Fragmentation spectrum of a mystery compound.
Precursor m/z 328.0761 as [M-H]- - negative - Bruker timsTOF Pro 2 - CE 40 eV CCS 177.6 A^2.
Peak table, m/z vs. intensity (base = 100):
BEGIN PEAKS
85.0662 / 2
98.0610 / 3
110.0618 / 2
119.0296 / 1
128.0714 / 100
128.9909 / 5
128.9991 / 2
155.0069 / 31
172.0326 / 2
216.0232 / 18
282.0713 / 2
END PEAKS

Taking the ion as [M-H]-, the neutral mass is 328.0761 + 1.0073 = 329.0834 Da.
Mass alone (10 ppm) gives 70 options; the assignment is C15H17ClFNO4, error +1.1 ppm, RDBE 7.
So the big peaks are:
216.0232 C9H8ClFNO2-, loss of C6H8O2
155.0069 C8H5ClF-, loss of C7H11NO4
128.9909 C6H3ClF-, loss of C9H13NO4
128.0714 C6H10NO2-, loss of C9H6ClFO2
For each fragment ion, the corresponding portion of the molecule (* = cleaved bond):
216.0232 *NC(CC(=O)O)c1ccc(Cl)c(F)c1
155.0069 *CC(*)c1ccc(Cl)c(F)c1
128.9909 *c1ccc(Cl)c(F)c1
128.0714 *NC(=O)CC1CCCO1
So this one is 3-(4-chloro-3-fluorophenyl)-3-[2-(oxolan-2-yl)acetamido]propanoic acid, C15H17ClFNO4, with SMILES O=C(O)CC(NC(=O)CC1CCCO1)c1ccc(Cl)c(F)c1.
